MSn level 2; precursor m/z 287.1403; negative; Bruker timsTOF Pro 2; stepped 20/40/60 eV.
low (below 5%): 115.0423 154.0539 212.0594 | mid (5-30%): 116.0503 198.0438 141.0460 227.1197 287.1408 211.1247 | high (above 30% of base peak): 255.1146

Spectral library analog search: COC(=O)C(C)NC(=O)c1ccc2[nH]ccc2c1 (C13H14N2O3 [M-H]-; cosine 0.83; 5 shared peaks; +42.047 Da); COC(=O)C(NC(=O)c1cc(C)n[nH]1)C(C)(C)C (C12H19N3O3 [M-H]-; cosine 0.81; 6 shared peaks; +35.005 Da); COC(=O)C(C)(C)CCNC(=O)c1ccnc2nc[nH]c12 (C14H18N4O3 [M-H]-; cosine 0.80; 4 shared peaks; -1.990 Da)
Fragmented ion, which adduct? [M-H]-
Neutral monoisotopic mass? 288.1474
Which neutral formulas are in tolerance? C8H22ClFN6O2 (-0.4 ppm), C16H20N2O3 (+0.6 ppm), C9H20N8OS (-1.7 ppm), C12H16N8O (+10.0 ppm); 21 CHNOPSFCl formulas within 10 ppm
State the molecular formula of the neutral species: C16H20N2O3
For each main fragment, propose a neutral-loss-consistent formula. 255.1146 C15H15N2O2-; 227.1197 C14H15N2O-; 198.0438 C11H6N2O2-; 141.0460 C9H5N2-; 116.0503 C8H6N-
Compound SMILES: COC(=O)C(CC(C)C)NC(=O)c1cc2ccccc2[nH]1
